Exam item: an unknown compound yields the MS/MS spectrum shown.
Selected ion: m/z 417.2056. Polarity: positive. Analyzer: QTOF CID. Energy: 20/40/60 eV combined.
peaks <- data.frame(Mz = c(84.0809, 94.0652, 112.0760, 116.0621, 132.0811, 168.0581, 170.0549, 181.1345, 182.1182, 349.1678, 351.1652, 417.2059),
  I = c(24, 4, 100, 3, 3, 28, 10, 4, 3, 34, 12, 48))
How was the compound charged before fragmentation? [M+H]+. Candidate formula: C22H29ClN4O2. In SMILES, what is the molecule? CC(C)C(=O)N1CCC(C(=O)NC(C)C(c2ccccc2Cl)n2cccn2)CC1.
